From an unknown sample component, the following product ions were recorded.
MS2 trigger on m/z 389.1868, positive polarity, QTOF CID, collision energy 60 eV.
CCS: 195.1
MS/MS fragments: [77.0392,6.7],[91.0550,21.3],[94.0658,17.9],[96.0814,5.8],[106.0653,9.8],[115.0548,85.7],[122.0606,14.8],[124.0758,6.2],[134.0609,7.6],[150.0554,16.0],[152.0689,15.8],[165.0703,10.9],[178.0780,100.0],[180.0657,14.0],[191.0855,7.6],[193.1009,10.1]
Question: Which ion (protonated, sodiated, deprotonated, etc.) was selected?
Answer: [M+H]+
Question: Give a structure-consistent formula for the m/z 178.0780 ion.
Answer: C14H10+
Question: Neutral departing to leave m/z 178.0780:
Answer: C10H15N2O3
Question: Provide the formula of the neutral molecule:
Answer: C24H24N2O3
Question: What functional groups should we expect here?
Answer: amide, benzene ring
Question: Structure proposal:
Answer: C1CC(c2nc(C(=O)N3Cc4ccccc4C(c4ccccc4)C3)co2)CCO1
